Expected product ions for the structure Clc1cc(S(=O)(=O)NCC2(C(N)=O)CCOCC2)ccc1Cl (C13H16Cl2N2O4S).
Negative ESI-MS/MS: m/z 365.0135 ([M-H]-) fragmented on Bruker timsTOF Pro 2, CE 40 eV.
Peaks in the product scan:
0-5%: m/z 108.045	173.989
5-30%: m/z 98.061	110.061	126.056	144.962	159.973	208.924	237.950	252.962	347.002	365.014
30-100%: m/z 128.072	223.935
CCS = 178.8
